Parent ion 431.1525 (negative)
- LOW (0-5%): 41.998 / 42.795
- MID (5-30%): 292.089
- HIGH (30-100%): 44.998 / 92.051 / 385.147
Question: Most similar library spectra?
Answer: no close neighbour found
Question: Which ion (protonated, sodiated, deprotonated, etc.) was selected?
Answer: [M+HCOO]-
Question: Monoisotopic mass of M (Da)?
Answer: 386.1543
Question: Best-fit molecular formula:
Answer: C23H19FN4O
Question: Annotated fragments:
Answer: 385.147 C23H18FN4O-, 292.089 C17H11FN3O-, 92.051 C6H6N-
Question: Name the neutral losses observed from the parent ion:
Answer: CH2O2 (formic acid from the adduct) to 385.147
Question: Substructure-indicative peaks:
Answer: 41.998 = cyanate
Question: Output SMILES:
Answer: O=C(Cc1cccnc1)NCc1cn(-c2ccccc2)nc1-c1ccc(F)cc1
Question: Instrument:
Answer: Orbitrap ID-X, MSn scans merged into one pseudo-MS2
Question: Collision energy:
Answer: merged NCE 15/20/40/60
